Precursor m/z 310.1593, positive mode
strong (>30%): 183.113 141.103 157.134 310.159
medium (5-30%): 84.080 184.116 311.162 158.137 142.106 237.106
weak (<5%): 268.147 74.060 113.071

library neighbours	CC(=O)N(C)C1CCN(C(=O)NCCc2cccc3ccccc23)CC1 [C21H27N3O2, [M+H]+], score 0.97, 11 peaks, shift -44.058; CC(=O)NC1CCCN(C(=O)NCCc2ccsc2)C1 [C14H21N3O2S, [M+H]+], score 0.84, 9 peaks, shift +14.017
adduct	[M+H]+
formula	C15H23N3O2S
fragments	268.147 C13H22N3OS+; 237.106 C12H17N2OS+; 183.113 C9H15N2O2+; 157.134 C8H17N2O+; 141.103 C7H13N2O+; 84.080 C5H10N+
rdbe	6
smiles	CC(=O)N(C)C1CCN(C(=O)NCCc2ccsc2)CC1
name	4-(N-methylacetamido)-N-[2-(thiophen-3-yl)ethyl]piperidine-1-carboxamide
instrument	Bruker timsTOF Pro 2
collision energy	20 eV
ccs	168.3
